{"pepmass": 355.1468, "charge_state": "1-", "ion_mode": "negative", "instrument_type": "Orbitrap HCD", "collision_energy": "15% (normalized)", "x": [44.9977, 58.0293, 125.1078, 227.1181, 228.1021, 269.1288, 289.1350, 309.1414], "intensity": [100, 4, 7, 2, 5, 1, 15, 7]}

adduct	[M+HCOO]-
candidate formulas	C12H27N2O3PS (+1.9 ppm), C16H20F2N2O2 (-2.2 ppm), C11H23FN4O3S (+3.6 ppm); 14 CHNOPSFCl formulas within 5 ppm
formula	C16H20F2N2O2
fragments	309.1414 C16H19F2N2O2-, 289.1350 C16H18FN2O2-, 125.1078 C7H13N2-, 58.0293 C2H4NO-
smiles	CC(=O)NC(CC(=O)NC1CCCC1)c1c(F)cccc1F
